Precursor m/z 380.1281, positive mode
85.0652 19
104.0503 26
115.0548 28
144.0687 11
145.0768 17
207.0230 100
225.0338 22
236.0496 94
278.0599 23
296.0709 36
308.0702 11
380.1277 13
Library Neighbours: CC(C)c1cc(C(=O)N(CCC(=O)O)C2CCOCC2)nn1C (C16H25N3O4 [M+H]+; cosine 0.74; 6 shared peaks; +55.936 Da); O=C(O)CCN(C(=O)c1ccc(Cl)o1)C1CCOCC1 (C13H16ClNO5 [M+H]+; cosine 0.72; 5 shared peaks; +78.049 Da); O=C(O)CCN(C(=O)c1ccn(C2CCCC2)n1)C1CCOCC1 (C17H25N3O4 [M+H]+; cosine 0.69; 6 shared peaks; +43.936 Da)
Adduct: [M+H]+
Candidate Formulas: C17H21N3O5S (+1.7 ppm), C21H13N7O (+7.0 ppm), C10H22FN3O11 (-7.9 ppm), C12H25ClF2N3O4P (-8.2 ppm); 122 CHNOPSFCl formulas within 10 ppm
Formula: C17H21N3O5S
Precursor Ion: C17H22N3O5S+
Fragments: 308.0702 C13H14N3O4S+, 296.0709 C12H14N3O4S+, 278.0599 C12H12N3O3S+, 236.0496 C10H10N3O2S+, 145.0768 C9H9N2+, 144.0687 C9H8N2+, 104.0503 C7H6N+, 85.0652 C5H9O+
Smiles: O=C(O)CCN(C1CCOCC1)S(=O)(=O)c1cnn(-c2ccccc2)c1
Name: 3-[N-(oxan-4-yl)-1-phenyl-1H-pyrazole-4-sulfonamido]propanoic acid
Instrument: Bruker timsTOF Pro 2
Collision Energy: stepped 20/40/60 eV
Ccs: 187.3
